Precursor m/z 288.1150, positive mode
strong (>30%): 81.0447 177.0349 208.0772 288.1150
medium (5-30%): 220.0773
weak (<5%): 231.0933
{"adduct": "[M+H]+", "formula": "C15H14FN3O2", "fragments": "220.0773 C12H11FNO2+; 208.0772 C11H11FNO2+; 177.0349 C10H6FO2+; 81.0447 C4H5N2+", "name": "5-fluoro-N,3-dimethyl-N-[(1H-pyrazol-4-yl)methyl]-1-benzofuran-2-carboxamide", "smiles": "Cc1c(C(=O)N(C)Cc2cn[nH]c2)oc2ccc(F)cc12", "instrument": "Orbitrap ID-X", "collision_energy": "20% (normalized)"}
